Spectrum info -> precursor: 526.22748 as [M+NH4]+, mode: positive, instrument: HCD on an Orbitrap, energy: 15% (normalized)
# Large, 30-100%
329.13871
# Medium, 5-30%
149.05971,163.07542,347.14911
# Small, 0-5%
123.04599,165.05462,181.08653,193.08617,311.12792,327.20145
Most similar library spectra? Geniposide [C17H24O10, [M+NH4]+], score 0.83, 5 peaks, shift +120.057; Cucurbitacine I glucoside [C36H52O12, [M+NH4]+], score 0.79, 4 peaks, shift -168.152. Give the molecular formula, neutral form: C25H32O11. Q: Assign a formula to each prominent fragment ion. 347.14911 C19H23O6+, 329.13871 C19H21O5+, 163.07542 C10H11O2+. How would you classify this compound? Phenylpropanoids and polyketides > Diarylheptanoids > Linear diarylheptanoids. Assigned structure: O=C(CCc1ccc(O)c(O)c1)CC(CCc1ccc(O)c(O)c1)OC1OC(CO)C(O)C(O)C1O. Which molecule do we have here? Hirsutanonol5-O-glucoside. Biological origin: Alnus serrulatoides, Alnus japonica, Alnus rubra and 2 more.
